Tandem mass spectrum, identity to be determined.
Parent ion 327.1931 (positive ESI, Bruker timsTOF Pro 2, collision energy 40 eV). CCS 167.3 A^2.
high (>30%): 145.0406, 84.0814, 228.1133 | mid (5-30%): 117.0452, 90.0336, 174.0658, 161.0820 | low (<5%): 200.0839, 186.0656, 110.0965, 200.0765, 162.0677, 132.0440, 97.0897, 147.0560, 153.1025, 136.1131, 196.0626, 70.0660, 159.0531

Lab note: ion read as [M+H]+, so M = 327.1931 - 1.0073 = 326.1858 Da.
Exam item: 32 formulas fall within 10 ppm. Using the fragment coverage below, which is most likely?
C9H24ClFN10 +0.1 ppm, 83%
C17H22N6O +1.0 ppm, 99%
C14H23FN6O2 -2.5 ppm, 79%
C15H27N4O2P -4.1 ppm, 79%
Looks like C17H22N6O is the answer: fragments fit, +1.0 ppm, RDBE 10.
How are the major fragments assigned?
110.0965 C7H12N+, loss of C10H11N5O
90.0336 C6H4N+, loss of C11H19N5O
84.0814 C5H10N+, loss of C12H13N5O; tetrahydropyridinium (piperidine type)
The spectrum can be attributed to 3-(pyrrolidin-1-yl)-1-[2-(1H-1,2,3,4-tetrazol-1-yl)benzoyl]piperidine, C17H22N6O, O=C(c1ccccc1-n1cnnn1)N1CCCC(N2CCCC2)C1.
